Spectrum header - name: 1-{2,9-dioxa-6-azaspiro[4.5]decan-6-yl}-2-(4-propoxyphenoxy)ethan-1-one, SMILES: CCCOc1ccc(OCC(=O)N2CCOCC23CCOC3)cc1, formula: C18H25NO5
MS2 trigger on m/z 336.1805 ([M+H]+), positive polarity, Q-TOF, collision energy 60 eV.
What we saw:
154.087 / 100
140.071 / 82
123.045 / 18
112.077 / 39
110.061 / 43
110.037 / 32
109.029 / 21
99.069 / 24
98.061 / 29
93.034 / 17
82.066 / 26
81.034 / 19
